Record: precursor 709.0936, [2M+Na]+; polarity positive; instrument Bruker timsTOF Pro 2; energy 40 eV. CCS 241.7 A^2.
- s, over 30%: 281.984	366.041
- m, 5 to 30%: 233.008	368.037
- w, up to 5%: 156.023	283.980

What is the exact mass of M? 343.0512. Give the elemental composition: C15H15F2NO2S2. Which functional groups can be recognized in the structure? benzene ring; thiazole; aryl fluoride. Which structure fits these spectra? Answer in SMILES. O=S(Cc1nc(-c2c(F)cccc2F)cs1)C1CCOCC1.
